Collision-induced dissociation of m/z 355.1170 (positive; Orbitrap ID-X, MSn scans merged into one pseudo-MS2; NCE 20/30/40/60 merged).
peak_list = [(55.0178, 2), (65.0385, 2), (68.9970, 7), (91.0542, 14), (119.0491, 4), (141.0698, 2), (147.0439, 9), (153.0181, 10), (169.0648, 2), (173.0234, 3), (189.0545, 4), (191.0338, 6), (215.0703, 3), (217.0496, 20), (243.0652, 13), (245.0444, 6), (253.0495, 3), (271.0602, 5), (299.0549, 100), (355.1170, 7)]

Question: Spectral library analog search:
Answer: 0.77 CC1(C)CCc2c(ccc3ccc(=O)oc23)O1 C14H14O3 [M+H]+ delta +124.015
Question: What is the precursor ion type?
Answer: [M+H]+
Question: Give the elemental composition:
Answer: C20H18O6
Question: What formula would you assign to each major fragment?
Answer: 299.0549 C16H11O6+; 271.0602 C15H11O5+; 243.0652 C14H11O4+; 153.0181 C7H5O4+; 119.0491 C8H7O+; 91.0542 C7H7+
Question: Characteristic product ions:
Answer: 153.0181 = flavonoid A-ring RDA ion (1,3A+), 91.0542 = benzyl/tropylium
Question: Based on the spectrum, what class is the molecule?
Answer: Phenylpropanoids and polyketides > Isoflavonoids
Question: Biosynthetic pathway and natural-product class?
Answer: Shikimates and Phenylpropanoids > Isoflavonoids
Question: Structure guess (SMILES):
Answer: CC(C)=CCc1c(O)ccc(-c2coc3cc(O)cc(O)c3c2=O)c1O
Question: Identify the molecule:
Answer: Licoisoflavone A
Question: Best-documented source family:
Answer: Fabaceae
